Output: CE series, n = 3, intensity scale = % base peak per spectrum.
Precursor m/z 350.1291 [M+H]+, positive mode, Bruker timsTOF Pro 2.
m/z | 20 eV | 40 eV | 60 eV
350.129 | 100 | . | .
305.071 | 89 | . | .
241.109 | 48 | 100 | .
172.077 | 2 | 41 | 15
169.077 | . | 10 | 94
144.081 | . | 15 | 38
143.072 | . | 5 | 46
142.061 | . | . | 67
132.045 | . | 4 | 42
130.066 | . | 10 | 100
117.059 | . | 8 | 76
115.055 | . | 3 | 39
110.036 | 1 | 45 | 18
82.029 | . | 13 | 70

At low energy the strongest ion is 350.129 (C15H20N5O3S+), but at high energy 130.066 (C9H8N+) outgrows it.
1. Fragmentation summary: 305.071 C13H13N4O3S+; 241.109 C13H13N4O+; 144.081 C10H10N+; 130.066 C9H8N+; 115.055 C9H7+; 110.036 C4H4N3O+; 82.029 C4H4NO+
2. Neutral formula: C15H19N5O3S
3. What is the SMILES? CN(C)S(=O)(=O)c1ccc2c(c1)CCCN2C(=O)c1cnnn1C
